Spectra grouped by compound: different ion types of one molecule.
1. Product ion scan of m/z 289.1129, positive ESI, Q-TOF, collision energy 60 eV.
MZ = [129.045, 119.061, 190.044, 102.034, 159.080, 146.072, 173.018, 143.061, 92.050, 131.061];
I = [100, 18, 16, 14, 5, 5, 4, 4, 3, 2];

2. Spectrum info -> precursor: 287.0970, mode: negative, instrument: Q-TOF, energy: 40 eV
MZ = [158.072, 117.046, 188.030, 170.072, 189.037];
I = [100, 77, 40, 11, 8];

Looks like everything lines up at 288.1056 from 289.1129 as [M+H]+; 288.1043 from 287.0970 as [M-H]- neutral.
- Which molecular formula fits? C14H16N4OS
- Which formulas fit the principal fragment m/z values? from the [M-H]- precursor, 188.030 C9H6N3S-, 158.072 C9H8N3-
- Connectivity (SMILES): C=CCNC(=O)CSCc1nc(N)c2ccccc2n1
- Compound: 2-{[(4-aminoquinazolin-2-yl)methyl]sulfanyl}-N-(prop-2-en-1-yl)acetamide
